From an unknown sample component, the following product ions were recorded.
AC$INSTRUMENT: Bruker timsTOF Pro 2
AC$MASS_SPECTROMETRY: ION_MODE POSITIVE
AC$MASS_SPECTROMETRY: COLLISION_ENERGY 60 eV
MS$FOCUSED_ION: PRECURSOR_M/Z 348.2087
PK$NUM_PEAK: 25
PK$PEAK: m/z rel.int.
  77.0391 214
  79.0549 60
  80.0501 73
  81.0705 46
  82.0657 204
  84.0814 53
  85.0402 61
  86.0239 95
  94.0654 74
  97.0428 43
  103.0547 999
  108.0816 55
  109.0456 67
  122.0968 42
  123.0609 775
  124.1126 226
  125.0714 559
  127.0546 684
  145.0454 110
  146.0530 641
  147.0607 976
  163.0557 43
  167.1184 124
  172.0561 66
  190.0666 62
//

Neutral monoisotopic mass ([M+H]+): 348.2087 - 1.0073 = 347.2014 Da
Accurate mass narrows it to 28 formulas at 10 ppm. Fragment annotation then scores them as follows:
C19H26FN3O2 +1.5 ppm, 99%
C12H23F2N9O +5.9 ppm, 67%
C14H24F3N7 -8.9 ppm, 72%
C15H22FN9 +9.2 ppm, 84%
Anyone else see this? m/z 86.0239 fits C3H4NO2+ from C19H26FN3O2 but nothing from C15H22FN9.
C19H26FN3O2 explains the most fragment signal, so it is taken as the formula (+1.5 ppm, 8 rings plus double bonds).
Observed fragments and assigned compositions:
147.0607 C10H8F+, loss of C9H19N3O2
146.0530 C10H7F+, loss of C9H20N3O2
127.0546 C10H7+, loss of C9H20FN3O2
123.0609 C8H8F+, loss of C11H19N3O2
103.0547 C8H7+, loss of C11H20FN3O2
Match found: C19H26FN3O2 / CC1CC(NC(=O)N2CC(O)CC2c2cccc(F)c2)CN1C1CC1
Stereochemistry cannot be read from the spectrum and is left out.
